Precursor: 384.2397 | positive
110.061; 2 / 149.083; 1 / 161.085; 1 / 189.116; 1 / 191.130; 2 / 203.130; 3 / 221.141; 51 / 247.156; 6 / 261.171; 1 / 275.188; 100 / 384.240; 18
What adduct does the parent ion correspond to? [M+H]+
Neutral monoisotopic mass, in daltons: 383.2321
Formula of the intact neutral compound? C21H29N5O2
Annotate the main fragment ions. 275.188 C15H23N4O+; 247.156 C13H19N4O+; 221.141 C11H17N4O+; 203.130 C11H15N4+
Give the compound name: [1-(6-{4-[(3-methylpyridin-4-yl)oxy]piperidin-1-yl}pyrimidin-4-yl)piperidin-3-yl]methanol
Tentative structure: Cc1cnccc1OC1CCN(c2cc(N3CCCC(CO)C3)ncn2)CC1
MS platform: Bruker timsTOF Pro 2
CE: 20/40/60 eV combined
CCS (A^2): 203.6
